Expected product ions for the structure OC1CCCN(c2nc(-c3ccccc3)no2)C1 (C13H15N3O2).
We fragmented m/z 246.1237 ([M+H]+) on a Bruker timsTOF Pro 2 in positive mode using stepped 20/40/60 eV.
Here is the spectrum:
m/z 246.124, Int. 47 [C13H16N3O2+] | m/z 145.041, Int. 6 [C8H5N2O+] | m/z 128.072, Int. 99 | m/z 111.045, Int. 3 | m/z 104.050, Int. 5 | m/z 85.065, Int. 10 [C5H9O+] | m/z 84.081, Int. 100 [C5H10N+] | m/z 82.066, Int. 5 [C5H8N+] | m/z 77.039, Int. 3 [C6H5+] | m/z 67.055, Int. 8 [C5H7+] | m/z 65.039, Int. 3 [C5H5+]
